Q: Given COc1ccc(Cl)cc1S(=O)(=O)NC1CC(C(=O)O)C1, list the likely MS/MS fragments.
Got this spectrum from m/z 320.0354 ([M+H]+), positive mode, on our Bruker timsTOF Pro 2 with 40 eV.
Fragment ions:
strong (> 30 %): 111.0008 [C6H4Cl+] | medium (5–30 %): 77.0398 [C6H5+] 81.0346 [C5H5O+] 93.0346 [C6H5O+] 99.0442 [C5H7O2+] 113.0164 [C6H6Cl+] 125.9876 139.0061 141.0109 [C7H6ClO+] 157.0050 204.9729 [C7H6ClO3S+] | weak (≤ 5 %): 129.0120
CCS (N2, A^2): 168.7
